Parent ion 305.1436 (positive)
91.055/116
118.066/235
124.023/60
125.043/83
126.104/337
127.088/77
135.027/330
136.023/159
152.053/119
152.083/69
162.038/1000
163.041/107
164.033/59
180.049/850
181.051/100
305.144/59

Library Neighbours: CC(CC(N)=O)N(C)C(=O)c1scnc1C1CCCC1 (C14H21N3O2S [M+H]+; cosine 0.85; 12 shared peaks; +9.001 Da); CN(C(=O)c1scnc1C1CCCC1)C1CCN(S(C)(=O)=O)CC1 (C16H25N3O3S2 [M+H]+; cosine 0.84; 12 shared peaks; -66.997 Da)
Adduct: [M+H]+
Formula: C15H20N4OS
Precursor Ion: C15H21N4OS+
Fragments: 180.049 C9H10NOS+, 162.038 C9H8NS+, 136.023 C7H6NS+, 135.027 C8H7S+, 126.104 C6H12N3+
Groups: amide; pyrazole; thiazole
Smiles: Cc1nn(C)c(NC(=O)c2scnc2C2CCCC2)c1C
Instrument: Bruker timsTOF Pro 2
Collision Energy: 40 eV
Ccs: 177.8
